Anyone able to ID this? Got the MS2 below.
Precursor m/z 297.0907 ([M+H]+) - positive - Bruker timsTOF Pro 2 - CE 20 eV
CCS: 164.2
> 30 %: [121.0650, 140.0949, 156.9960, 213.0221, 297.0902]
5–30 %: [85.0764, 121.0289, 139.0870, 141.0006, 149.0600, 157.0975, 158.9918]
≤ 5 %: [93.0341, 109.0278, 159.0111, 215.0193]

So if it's [M+H]+, the molecule itself is 297.0907 - 1.0073 = 296.0834 Da.
Accurate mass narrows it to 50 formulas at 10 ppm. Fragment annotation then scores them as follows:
C13H16N2O4S +1.2 ppm, 97%
C10H17FN2O5S -2.7 ppm, 79%
C8H17ClN6O2S +4.1 ppm, 92%
The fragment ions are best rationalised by C13H16N2O4S (delta +1.2 ppm, RDBE 7).
Proposed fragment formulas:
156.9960 C6H5O3S+, loss of C7H12N2O
141.0006 C6H5O2S+, loss of C7H12N2O2
140.0949 C7H12N2O+, loss of C6H5O3S
139.0870 C7H11N2O+, loss of C6H6O3S
85.0764 C4H9N2+, loss of C9H8O4S
Pretty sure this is CC(C)c1noc(C(C)S(=O)(=O)c2ccc(O)cc2)n1 - formula checks out as C13H16N2O4S.
